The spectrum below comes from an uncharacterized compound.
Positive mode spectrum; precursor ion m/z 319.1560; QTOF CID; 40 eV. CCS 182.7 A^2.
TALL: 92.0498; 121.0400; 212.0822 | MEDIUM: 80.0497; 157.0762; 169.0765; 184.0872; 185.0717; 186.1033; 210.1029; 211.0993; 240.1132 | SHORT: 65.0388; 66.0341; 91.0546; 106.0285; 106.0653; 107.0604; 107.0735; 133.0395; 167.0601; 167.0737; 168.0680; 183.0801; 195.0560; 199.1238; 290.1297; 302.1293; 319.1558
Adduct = [M+H]+
Formula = C19H18N4O
Smiles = Cc1ccc(NC(=O)c2ccc(NCc3ccccn3)nc2)cc1
